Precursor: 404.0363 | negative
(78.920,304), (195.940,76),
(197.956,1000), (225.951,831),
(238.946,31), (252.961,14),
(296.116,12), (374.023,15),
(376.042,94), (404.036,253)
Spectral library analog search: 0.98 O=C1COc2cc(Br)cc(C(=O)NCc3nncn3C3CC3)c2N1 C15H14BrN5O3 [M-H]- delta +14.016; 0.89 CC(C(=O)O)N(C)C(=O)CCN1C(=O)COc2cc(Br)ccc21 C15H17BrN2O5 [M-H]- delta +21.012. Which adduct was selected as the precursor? [M-H]-. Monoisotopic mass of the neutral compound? 405.0437. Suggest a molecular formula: C16H16BrN5O3. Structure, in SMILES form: Cn1nc(C2CC2)nc1CNC(=O)c1cc(Br)cc2c1NC(=O)CO2. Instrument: Bruker timsTOF Pro 2. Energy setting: 40 eV. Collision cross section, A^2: 189.3.
